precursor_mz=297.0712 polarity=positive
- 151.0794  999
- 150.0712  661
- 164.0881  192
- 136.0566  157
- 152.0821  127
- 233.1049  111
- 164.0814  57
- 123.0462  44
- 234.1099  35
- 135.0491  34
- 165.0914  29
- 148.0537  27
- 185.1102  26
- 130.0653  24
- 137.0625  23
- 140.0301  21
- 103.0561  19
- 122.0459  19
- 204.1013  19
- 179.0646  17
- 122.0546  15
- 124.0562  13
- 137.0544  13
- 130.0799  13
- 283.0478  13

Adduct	[M+H]+
Formula	C13H13FN2O3S
Fragments	151.0794 C9H10FN+, 150.0712 C9H9FN+, 136.0566 C8H7FN+
Smiles	O=S(=O)(Cc1ccon1)N1CCCc2ccc(F)cc21
Instrument	Bruker timsTOF Pro 2
Collision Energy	stepped 20/40/60 eV
Ccs	156.9
